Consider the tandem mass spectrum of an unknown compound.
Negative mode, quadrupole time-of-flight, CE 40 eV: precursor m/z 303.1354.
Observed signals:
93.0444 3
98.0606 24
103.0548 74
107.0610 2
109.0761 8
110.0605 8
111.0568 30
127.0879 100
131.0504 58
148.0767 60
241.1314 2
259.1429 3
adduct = [M-H]-
neutral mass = 304.1423
formula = C16H20N2O4
groups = carboxylic acid; amide; lactam; benzene ring; piperazine
smiles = CC1(C)C(=O)NCCN1C(=O)CCc1ccccc1C(=O)O
